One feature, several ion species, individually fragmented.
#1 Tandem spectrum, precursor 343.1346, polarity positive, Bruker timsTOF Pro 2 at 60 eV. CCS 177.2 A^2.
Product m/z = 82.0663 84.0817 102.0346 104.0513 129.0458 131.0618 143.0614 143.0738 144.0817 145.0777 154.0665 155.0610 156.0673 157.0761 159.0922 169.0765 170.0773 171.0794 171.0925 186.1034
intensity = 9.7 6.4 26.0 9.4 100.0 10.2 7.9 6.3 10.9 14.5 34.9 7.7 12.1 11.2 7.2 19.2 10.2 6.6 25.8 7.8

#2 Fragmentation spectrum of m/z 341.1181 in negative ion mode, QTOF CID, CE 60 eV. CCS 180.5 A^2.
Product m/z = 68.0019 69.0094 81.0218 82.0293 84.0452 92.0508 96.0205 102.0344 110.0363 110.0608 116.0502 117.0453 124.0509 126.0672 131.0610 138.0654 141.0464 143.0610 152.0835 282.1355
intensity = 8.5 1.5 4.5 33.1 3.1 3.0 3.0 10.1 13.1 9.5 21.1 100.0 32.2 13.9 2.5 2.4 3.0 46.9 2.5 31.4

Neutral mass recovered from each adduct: 342.1273 from 343.1346 as [M+H]+; 342.1254 from 341.1181 as [M-H]-.
formula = C16H18N6OS
fragments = from the [M+H]+ precursor, 171.0925 C11H11N2+, 169.0765 C11H9N2+, 154.0665 C11H8N+, 129.0458 C8H5N2+, 102.0346 C7H4N+
name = 2-[4-(2-cyanophenyl)-1,4-diazepan-1-yl]-N-(1,3,4-thiadiazol-2-yl)acetamide
smiles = n1csc(NC(=O)CN2CCCN(c3ccccc3C#N)CC2)n1
